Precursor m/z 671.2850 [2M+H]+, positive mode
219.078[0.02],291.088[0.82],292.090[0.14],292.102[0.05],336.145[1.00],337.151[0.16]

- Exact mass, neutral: 335.1382
- Which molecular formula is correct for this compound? C18H17N5O2
- Key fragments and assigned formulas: 336.145 C18H18N5O2+, 291.088 C16H11N4O2+
- What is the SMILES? CN(C)C(=O)c1cccc(NC(=O)c2cccc(-c3ncn[nH]3)c2)c1
- Instrument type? Bruker timsTOF Pro 2
- Collision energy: 40 eV
- Collision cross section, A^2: 248.1
